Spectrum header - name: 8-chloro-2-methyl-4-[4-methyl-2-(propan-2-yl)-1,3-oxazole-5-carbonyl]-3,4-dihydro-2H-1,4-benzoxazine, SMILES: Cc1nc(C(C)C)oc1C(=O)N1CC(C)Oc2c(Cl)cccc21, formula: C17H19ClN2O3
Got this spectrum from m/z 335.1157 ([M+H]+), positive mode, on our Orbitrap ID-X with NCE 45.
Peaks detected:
big peaks: 43.054 70.065 84.044 124.076 152.070 154.005 182.037 195.032 223.027 230.105 293.069 335.115
mid-size peaks: 41.039 125.083 126.091 146.060 147.068 154.042 202.110 224.048
